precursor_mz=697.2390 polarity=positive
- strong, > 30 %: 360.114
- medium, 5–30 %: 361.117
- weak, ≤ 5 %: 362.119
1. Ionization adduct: [2M+Na]+
2. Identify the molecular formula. C16H17F2N3O3
3. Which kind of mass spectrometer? Bruker timsTOF Pro 2
4. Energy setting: 40 eV
5. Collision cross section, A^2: 258.5
